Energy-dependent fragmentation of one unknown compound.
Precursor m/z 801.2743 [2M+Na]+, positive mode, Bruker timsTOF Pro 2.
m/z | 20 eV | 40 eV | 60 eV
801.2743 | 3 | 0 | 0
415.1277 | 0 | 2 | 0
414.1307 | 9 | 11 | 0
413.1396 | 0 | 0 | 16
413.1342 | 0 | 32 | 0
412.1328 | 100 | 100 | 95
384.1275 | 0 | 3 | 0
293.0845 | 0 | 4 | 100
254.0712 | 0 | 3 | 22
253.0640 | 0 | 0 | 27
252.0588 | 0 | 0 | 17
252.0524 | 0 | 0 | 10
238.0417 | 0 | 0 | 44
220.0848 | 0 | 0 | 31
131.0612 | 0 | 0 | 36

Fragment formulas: 238.0417 C11H9N3NaS+, 220.0848 C12H11N3Na+
Predicted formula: C20H19N7S
Report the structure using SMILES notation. c1ccc(-n2nnnc2CSc2nnc(-c3ccccc3C)n2CC=C)cc1
